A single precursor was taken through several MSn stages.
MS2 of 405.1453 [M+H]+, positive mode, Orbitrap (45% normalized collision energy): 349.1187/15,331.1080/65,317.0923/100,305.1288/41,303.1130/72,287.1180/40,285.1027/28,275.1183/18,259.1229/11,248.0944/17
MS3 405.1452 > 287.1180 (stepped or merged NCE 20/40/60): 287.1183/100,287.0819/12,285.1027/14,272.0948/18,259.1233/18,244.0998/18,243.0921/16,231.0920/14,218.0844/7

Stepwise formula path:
C23H21N2O5+ -(C4H6O4)-> C19H15N2O+
FORMULA: C23H20N2O5
NAME: Camptothecin-20-O-propionate
SMILES: CCC(=O)OC1(CC)C(=O)OCc2c1cc1n(c2=O)Cc2cc3ccccc3nc2-1
